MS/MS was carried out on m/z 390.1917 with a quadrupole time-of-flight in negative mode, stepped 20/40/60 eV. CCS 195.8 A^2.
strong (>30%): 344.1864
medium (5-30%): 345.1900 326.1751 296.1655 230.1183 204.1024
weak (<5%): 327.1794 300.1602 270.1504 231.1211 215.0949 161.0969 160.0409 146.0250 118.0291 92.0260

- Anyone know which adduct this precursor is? [M+HCOO]-
- What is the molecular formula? C20H27NO4
- Putative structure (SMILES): O=C(NC1CC(O)C12CCOCC2)c1cccc(OC2CCCC2)c1
